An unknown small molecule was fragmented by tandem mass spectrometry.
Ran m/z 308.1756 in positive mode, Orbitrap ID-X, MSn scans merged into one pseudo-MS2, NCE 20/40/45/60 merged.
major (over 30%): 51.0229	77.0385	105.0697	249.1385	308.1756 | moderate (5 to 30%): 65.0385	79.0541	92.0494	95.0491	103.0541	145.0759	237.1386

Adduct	[M+H]+
Neutral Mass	307.1685
Precursor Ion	C19H22N3O+
Diagnostic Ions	77.0385 = phenyl
Formula	C19H21N3O
Rdbe	11
Smiles	CC(=O)NCCc1nc2ccccc2n1CCc1ccccc1
